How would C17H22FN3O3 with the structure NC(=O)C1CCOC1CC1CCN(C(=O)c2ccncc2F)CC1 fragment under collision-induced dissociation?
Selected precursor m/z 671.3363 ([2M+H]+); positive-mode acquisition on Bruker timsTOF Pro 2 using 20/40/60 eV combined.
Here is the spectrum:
**Dominant [over 30%]** 319.1456, 336.1724
**Minor [up to 5%]** 124.0197, 251.1190
